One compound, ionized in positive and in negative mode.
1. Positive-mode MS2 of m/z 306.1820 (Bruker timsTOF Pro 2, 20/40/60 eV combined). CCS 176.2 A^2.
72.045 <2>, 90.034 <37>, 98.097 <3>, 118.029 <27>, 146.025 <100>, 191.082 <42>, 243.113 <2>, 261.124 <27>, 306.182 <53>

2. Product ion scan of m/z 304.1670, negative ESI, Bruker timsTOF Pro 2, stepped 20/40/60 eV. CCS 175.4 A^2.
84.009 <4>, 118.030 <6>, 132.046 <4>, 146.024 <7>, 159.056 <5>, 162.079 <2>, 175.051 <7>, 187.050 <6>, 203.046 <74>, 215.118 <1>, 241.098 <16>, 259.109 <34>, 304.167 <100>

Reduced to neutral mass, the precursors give 305.1747 from 306.1820 as [M+H]+; 305.1743 from 304.1670 as [M-H]-.
FORMULA: C16H23N3O3
FRAGMENTS: from the [M+H]+ precursor, 261.124 C14H17N2O3+, 191.082 C10H11N2O2+, 146.025 C8H4NO2+, 118.029 C7H4NO+, 90.034 C6H4N+
SMILES: CN(C)C(=O)Nc1cccc(C(=O)N2CC(O)C(C)(C)C2)c1
